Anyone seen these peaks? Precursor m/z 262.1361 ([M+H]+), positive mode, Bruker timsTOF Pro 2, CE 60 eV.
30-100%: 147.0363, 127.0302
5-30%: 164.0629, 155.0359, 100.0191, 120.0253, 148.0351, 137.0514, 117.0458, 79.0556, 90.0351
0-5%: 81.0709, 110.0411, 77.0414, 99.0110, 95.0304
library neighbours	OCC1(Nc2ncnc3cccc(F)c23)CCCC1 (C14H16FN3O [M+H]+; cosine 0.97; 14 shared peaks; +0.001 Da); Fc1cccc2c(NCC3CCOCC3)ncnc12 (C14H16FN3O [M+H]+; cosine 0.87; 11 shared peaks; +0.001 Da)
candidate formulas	C14H16FN3O (+4.1 ppm), C8H18F3N3O3 (-4.6 ppm), C9H16F5N3 (+9.1 ppm); 11 CHNOPSFCl formulas within 10 ppm
formula	C14H16FN3O
fragments	164.0629 C8H7FN3+; 147.0363 C8H4FN2+; 81.0709 C6H9+
smiles	OC1CCC(Nc2ncnc3cccc(F)c23)CC1
